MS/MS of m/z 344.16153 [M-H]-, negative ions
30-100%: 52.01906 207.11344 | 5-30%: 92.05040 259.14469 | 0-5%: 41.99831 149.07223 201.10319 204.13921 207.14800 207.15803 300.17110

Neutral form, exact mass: 345.1689. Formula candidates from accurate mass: C18H23N3O4 (-0.1 ppm), C14H27F3NO3P (+2.1 ppm), C19H19N7 (-4.0 ppm), C15H30ClF2NOS (-4.8 ppm); 26 CHNOPSFCl formulas within 5 ppm. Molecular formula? C18H23N3O4. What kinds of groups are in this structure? carboxylic acid; amide; aniline nitrogen; benzene ring. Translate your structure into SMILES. CC1(C)CC(NC(=O)C2CC(C(=O)O)=NN2c2ccccc2)CCO1. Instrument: Orbitrap ID-X, MSn scans merged into one pseudo-MS2. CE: stepped or merged NCE 15/20/40/60.
